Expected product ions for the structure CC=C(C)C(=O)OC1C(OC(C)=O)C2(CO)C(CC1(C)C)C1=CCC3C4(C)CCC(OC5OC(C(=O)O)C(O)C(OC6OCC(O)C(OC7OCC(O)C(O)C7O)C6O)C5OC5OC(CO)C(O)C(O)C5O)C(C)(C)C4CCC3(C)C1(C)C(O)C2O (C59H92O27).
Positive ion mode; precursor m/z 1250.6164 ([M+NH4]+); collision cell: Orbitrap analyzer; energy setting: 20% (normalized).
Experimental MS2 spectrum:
97.0283   42
141.0183   45
145.0495   41
163.0601   42
191.1791   39
295.1028   39
321.0829   43
417.3165   67
423.3281   45
435.3270   100
453.3361   70
